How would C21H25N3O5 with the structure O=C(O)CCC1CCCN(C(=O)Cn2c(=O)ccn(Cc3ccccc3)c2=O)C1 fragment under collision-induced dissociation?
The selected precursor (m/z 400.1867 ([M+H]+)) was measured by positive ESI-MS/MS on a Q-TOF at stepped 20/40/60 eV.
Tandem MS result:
Intense (above 30% of base peak): 243.077 / 215.082 / 158.118 / 91.055
Moderate (5-30%): 400.187 / 120.081 / 96.008
Faint (below 5%): 140.108 / 96.081
